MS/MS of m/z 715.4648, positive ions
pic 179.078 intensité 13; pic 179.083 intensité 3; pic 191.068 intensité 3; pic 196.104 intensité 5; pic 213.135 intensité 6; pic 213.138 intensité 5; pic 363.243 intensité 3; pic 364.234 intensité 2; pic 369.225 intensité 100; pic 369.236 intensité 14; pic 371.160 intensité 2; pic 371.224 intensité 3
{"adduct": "[2M+Na]+", "neutral_mass": "346.2369", "formula": "C19H30N4O2", "fragments": "213.135 C9H17N4O2+", "smiles": "C(=O)(NCC(=O)N(CC)CC)NC1CCN(C(C)c2ccccc2)C1", "name": "N,N-diethyl-2-({[1-(1-phenylethyl)pyrrolidin-3-yl]carbamoyl}amino)acetamide", "instrument": "Bruker timsTOF Pro 2", "collision_energy": "20/40/60 eV combined"}
